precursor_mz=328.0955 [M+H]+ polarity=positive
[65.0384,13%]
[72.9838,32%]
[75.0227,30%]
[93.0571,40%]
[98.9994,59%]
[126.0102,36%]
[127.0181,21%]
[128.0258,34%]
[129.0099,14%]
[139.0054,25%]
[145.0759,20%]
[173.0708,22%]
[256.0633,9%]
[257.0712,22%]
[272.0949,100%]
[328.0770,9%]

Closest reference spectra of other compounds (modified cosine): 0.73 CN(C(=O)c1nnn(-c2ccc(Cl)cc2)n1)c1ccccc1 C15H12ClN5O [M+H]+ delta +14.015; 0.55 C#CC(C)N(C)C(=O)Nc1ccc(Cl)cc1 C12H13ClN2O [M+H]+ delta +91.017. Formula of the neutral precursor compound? C16H14ClN5O. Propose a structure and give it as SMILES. Cc1cccc(NC(=O)c2nnn(-c3ccc(Cl)cc3)n2)c1C. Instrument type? Orbitrap ID-X, MSn scans merged into one pseudo-MS2. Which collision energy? stepped or merged NCE 15/20/40/60.
